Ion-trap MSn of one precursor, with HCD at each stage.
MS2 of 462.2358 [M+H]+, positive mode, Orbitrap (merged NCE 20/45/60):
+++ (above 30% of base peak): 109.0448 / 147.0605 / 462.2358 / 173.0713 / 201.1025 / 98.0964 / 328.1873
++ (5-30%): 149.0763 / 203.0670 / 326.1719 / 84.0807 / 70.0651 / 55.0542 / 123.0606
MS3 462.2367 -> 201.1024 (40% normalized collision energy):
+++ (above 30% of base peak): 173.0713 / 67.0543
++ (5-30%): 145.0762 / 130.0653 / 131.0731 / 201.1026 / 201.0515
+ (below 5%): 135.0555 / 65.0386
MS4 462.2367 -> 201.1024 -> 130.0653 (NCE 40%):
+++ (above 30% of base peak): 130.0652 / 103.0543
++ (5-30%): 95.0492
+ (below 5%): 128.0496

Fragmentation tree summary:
C28H30F2N3O+ -(C16H17F2N)-> C12H13N2O+
Neutral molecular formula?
C28H29F2N3O
Into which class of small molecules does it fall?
Diphenylmethanes
Best-matching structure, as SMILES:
O=c1[nH]c2ccccc2n1C1CCN(CCCC(c2ccc(F)cc2)c2ccc(F)cc2)CC1
Name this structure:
pimozide
